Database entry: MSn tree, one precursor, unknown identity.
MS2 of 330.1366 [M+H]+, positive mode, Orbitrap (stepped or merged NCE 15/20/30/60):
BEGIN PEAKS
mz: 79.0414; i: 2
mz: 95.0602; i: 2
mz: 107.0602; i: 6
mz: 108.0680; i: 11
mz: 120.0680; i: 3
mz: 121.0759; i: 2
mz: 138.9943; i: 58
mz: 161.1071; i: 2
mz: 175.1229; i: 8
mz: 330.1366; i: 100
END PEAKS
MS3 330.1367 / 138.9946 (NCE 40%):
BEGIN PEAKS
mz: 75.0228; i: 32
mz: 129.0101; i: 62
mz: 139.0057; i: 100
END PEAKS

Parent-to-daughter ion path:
C18H21ClN3O+, minus C11H17N3 gives C7H4ClO+
Molecular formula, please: C18H20ClN3O
Structure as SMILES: O=C(NCC1CCN(c2ccncc2)CC1)c1ccccc1Cl
